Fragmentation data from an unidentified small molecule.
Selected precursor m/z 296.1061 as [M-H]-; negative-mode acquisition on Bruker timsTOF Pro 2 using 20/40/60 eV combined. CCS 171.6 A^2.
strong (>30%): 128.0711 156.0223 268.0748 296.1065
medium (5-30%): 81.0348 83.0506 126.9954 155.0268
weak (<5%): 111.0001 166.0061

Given [M-H]-, one obtains M = 296.1061 + 1.0073 = 297.1134 Da.
Exam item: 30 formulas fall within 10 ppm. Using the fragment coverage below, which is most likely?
C15H20ClNO3 +0.7 ppm, 100%
C14H20NO4P +1.3 ppm, 100%
C13H16FN3O4 +3.0 ppm, 100%
Coverage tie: C15H20ClNO3 and C14H20NO4P. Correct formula C15H20ClNO3, mass error +0.7 ppm, RDBE 6.
Given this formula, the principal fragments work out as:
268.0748 C13H15ClNO3-, loss of ethylene (C2H4)
156.0223 C7H7ClNO-, loss of C8H12O2
155.0268 C8H8ClO-, loss of C7H11NO2
128.0711 C6H10NO2-, loss of C9H9ClO
126.9954 C6H4ClO-, loss of C9H15NO2
83.0506 C5H7O-, loss of C10H12ClNO2
81.0348 C5H5O-, loss of C10H14ClNO2
Candidate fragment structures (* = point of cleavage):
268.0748 *Oc1cc(Cl)ccc1CNC(=O)C1(O)CCCC1
156.0223 *NCc1ccc(Cl)cc1O*
155.0268 *c1ccc(Cl)cc1OCC
128.0711 *NC(=O)C1(O)CCCC1
The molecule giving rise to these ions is CCOc1cc(Cl)ccc1CNC(=O)C1(O)CCCC1 (C15H20ClNO3).
